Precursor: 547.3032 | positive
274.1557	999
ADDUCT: [2M+H]+
FORMULA: C15H19N3O2
FRAGMENTS: 274.1557 C15H20N3O2+
INSTRUMENT: Bruker timsTOF Pro 2
COLLISION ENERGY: 20 eV
CCS: 233.8
